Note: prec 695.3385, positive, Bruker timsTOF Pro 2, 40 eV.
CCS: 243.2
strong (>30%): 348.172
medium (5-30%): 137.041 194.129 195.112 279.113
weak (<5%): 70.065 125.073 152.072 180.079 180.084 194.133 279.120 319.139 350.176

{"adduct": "[2M+H]+", "formula": "C18H22FN3O3", "precursor_ion": "C36H45F2N6O6+", "rdbe": "9", "groups": "amide; lactam; benzene ring; aryl fluoride", "smiles": "Cc1ccc(C(=O)NCCNC(=O)C2CC(=O)N(C3CC3)C2)cc1F"}
